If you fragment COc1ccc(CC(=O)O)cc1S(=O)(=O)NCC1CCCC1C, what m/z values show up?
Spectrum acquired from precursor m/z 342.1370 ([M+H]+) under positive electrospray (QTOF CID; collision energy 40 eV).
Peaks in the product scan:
|m/z|Height|
|:-:|:-:|
|91.054|100|
|79.054|88|
|135.044|83|
|107.050|67|
|119.049|48|
|109.065|43|
|181.050|42|
|89.039|39|
CCS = 180.1
